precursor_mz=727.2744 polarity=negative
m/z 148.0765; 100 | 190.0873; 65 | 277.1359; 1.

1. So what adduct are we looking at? [2M-H]-
2. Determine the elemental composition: C21H20N2O4
3. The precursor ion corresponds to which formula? C42H39N4O8-
4. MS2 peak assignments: 190.0873 C11H12NO2-; 148.0765 C9H10NO-
5. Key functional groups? carboxylic acid; amide; benzene ring
6. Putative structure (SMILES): CC(=O)N1C=Cc2ccccc2C1CC(=O)NC(C(=O)O)c1ccccc1
7. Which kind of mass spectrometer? Bruker timsTOF Pro 2
8. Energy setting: 60 eV
9. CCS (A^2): 264.8
